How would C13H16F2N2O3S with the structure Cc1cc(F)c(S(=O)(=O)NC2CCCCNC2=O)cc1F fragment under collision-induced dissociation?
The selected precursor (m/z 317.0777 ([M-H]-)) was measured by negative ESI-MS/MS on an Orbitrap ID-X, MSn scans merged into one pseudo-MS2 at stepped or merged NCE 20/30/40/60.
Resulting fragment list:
strong (>30%): 107.0302 [C7H4F-] 127.0364 [C7H5F2-] 162.0382 317.0773 [C13H15F2N2O3S-]
medium (5-30%): 44.9980 77.9653 [NO2S-] 87.0240 [C7H3-] 112.9855 190.9985 [C7H5F2O2S-] 206.0093 [C7H6F2NO2S-] 247.0545
